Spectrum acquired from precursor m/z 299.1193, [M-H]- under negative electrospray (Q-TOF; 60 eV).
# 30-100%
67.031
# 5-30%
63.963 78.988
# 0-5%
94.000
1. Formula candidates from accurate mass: C12H20N4O3S (+3.2 ppm), C9H18F2N4O5 (+6.8 ppm), C16H22ClFO2 (-8.9 ppm); 37 CHNOPSFCl formulas within 10 ppm
2. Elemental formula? C12H20N4O3S
3. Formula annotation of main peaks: 78.988 CH3O2S-, 67.031 C3H3N2-, 63.963 O2S-
4. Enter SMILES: CC(Cn1cccn1)NC(=O)C1CCCN1S(C)(=O)=O
